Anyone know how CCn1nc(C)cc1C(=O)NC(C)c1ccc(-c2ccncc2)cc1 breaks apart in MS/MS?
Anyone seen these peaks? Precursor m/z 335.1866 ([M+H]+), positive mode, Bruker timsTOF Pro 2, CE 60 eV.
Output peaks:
high (30-100%): 182.096 [C13H12N+]; 183.092 [C12H11N2+]
mid (5-30%): 155.073 [C11H9N+]; 156.081 [C11H10N+]; 181.077 [C12H9N2+]
low (0-5%): 109.040 [C5H5N2O+]; 154.065 [C11H8N+]; 167.073 [C12H9N+]; 197.108 [C13H13N2+]; 225.103 [C14H13N2O+]
